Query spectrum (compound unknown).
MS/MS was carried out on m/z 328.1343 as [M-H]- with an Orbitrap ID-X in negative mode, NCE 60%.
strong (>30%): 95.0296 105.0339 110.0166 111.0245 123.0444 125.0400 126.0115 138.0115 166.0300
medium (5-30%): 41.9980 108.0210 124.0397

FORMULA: C19H20FNO3
NAME: N-(2-cyclopropyl-2-hydroxy-2-phenylethyl)-3-fluoro-4-methoxybenzamide
SMILES: COc1ccc(C(=O)NCC(O)(c2ccccc2)C2CC2)cc1F
